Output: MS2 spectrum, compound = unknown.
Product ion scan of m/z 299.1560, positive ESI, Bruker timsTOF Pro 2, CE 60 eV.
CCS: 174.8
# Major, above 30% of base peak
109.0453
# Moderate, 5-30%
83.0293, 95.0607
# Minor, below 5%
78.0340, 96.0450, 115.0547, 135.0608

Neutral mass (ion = [M+H]+): 299.1560 - 1.0073 = 298.1487 Da.
Formula: C18H19FN2O, +2.0 ppm, RDBE 10 (one of 27 candidates at 10 ppm).
Key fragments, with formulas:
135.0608 C9H8F+, loss of C9H12N2O
109.0453 C7H6F+, loss of C11H14N2O; fluorobenzyl
95.0607 C5H7N2+, loss of C13H13FO
78.0340 C5H4N+, loss of C13H16FNO
Fragment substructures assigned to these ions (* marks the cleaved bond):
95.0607 *Nc1ccncc1
78.0340 *c1ccncc1
The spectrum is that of 1-(4-fluorophenyl)-N-(pyridin-4-yl)cyclohexane-1-carboxamide, C18H19FN2O, SMILES N(C(=O)C1(c2ccc(F)cc2)CCCCC1)c1ccncc1.
